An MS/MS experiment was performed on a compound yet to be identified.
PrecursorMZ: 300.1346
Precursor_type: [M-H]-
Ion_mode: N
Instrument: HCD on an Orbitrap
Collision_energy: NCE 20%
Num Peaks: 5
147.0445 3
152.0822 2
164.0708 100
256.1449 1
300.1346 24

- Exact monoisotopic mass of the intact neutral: 301.1426
- Which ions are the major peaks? 147.0445 C9H7O2-
- What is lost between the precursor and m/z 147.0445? C7H11N3O
- Formula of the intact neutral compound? C16H19N3O3
- Degrees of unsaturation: 9
- Functional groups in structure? carboxylic acid, amide, benzene ring, pyrazole
- Give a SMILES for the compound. Cc1n[nH]c(C)c1CC(=O)NC(Cc1ccccc1)C(=O)O
